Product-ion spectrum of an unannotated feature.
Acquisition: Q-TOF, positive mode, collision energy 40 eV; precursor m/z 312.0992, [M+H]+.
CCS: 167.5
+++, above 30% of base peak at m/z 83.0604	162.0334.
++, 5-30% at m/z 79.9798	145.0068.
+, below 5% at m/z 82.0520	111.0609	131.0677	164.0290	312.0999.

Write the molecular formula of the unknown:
C11H16F3N3O2S
Canonical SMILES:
Cn1nccc1S(=O)(=O)NC1CCCC(C(F)(F)F)C1
